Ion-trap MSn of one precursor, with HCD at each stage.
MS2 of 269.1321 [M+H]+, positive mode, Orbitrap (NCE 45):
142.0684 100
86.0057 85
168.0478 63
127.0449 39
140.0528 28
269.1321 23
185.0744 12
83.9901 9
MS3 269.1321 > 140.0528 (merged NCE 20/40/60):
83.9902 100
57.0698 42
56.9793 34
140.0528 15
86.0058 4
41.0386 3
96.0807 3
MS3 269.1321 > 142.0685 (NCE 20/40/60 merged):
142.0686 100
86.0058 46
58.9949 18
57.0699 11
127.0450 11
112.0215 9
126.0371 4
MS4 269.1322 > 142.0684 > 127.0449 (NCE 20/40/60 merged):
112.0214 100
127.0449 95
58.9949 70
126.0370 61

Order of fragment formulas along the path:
C13H21N2O2S+ -(C6H11NO2)-> C7H10NS+
C13H21N2O2S+ -(C6H9NO2)-> C7H12NS+ -(CH3)-> C6H9NS+
{"formula": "C13H20N2O2S", "smiles": "C1CCOC1CNC(=O)c1cnc(C(C)(C)C)s1"}
